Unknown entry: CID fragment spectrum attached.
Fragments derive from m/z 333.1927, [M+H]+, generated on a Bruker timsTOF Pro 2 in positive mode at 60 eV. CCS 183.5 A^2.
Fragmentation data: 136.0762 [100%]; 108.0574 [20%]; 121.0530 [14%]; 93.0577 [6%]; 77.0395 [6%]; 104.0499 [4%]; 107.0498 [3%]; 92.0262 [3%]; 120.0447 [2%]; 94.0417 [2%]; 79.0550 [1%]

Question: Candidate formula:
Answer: C17H24N4O3
Question: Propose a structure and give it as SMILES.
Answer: COc1cccc(NC(=O)CN(C)Cc2nc(CC(C)C)no2)c1
